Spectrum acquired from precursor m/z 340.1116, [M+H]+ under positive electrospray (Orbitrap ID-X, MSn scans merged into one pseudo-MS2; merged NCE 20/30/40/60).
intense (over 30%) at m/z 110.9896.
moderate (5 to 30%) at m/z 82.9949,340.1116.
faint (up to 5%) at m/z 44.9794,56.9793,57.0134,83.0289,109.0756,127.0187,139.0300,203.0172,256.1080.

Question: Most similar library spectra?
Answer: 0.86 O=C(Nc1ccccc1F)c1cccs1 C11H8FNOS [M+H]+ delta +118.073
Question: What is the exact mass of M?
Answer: 339.1041
Question: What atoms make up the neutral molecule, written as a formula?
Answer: C18H17N3O2S
Question: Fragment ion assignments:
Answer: 256.1080 C14H14N3O2+; 110.9896 C5H3OS+; 82.9949 C4H3S+
Question: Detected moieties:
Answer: amide, benzene ring, pyrrolidine, thiophene
Question: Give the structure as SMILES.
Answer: Cc1noc(C2CN(C(=O)c3cccs3)CC2c2ccccc2)n1
